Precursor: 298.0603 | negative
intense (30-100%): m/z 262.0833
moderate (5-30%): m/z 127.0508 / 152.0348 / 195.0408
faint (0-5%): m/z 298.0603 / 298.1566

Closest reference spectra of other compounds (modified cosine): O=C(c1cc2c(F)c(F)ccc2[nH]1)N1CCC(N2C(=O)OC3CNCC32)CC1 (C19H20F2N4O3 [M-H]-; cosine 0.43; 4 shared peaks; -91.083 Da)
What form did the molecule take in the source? [M+Cl]-
Formula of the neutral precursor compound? C12H13N3O4
Annotate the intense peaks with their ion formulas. 262.0833 C12H12N3O4-, 127.0508 C5H7N2O2-
Enter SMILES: c1(C2CC2)nocc1C(=O)NC1CCC(=O)NC1=O
Instrument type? Orbitrap ID-X
Which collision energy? 15% (normalized)
